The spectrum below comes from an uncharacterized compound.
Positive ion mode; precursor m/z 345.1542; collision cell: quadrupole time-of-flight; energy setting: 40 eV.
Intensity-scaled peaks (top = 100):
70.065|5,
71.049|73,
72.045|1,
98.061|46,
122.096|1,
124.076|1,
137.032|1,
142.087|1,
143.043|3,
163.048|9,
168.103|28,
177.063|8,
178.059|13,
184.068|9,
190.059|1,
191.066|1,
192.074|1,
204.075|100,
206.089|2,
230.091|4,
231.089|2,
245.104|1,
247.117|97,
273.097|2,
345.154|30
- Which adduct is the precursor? [M+H]+
- Mass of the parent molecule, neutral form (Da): 344.1460
- Assign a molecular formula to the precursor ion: C15H20F3N4O2+
- What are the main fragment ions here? 247.117 C10H14F3N4+, 204.075 C8H9F3N3+, 184.068 C8H8F2N3+, 178.059 C6H7F3N3+, 168.103 C9H14NO2+, 163.048 C6H6F3N2+, 98.061 C5H8NO+, 71.049 C4H7O+
- Suggest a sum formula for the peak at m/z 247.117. C10H14F3N4+
- Neutral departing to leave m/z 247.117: C5H6O2
- Which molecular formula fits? C15H19F3N4O2
- Degrees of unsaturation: 7
- Functional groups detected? amide; aniline nitrogen; piperazine; pyrimidine; trifluoromethyl
- Predicted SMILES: Cc1nc(N2CCN(C(=O)C3CCCO3)CC2)cc(C(F)(F)F)n1
